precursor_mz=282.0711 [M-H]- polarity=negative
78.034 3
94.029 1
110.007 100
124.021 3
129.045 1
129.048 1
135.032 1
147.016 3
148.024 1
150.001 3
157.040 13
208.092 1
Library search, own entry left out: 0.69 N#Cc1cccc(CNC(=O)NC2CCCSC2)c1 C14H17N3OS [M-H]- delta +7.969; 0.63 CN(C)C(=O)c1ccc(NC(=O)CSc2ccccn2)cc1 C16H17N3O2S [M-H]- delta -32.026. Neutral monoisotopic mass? 283.0779. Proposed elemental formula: C15H13N3OS. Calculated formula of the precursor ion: C15H12N3OS-. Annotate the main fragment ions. 157.040 C9H5N2O-, 150.001 C7H4NOS-, 147.016 C8H5NS-, 124.021 C6H6NS-, 110.007 C5H4NS-. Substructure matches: amide; nitrile; thioether; benzene ring; pyridine. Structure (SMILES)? N#CCc1ccc(NC(=O)CSc2ccccn2)cc1. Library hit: N-[4-(cyanomethyl)phenyl]-2-(pyridin-2-ylsulfanyl)acetamide. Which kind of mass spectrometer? Bruker timsTOF Pro 2. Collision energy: 40 eV. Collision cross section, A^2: 170.7.
